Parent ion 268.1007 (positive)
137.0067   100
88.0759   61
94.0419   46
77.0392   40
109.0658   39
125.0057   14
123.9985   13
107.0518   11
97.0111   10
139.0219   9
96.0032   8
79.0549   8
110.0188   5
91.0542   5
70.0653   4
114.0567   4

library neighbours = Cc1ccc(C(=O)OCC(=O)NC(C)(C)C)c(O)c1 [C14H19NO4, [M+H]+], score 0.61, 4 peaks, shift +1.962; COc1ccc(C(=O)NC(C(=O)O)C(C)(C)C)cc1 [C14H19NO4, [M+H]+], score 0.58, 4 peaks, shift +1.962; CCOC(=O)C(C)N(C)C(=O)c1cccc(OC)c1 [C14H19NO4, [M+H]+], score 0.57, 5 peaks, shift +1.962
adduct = [M+H]+
candidate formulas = C13H15ClFN3 (-1.6 ppm), C13H17NO3S (+1.9 ppm), C10H16ClF2N3O (-5.9 ppm), C9H17NO8 (-7.5 ppm), C5H13F4N5O3 (-7.6 ppm); 16 CHNOPSFCl formulas within 10 ppm
formula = C13H17NO3S
smiles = COc1ccc(SCC(=O)N2CCOCC2)cc1
instrument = Bruker timsTOF Pro 2
collision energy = 60 eV
ccs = 158.6
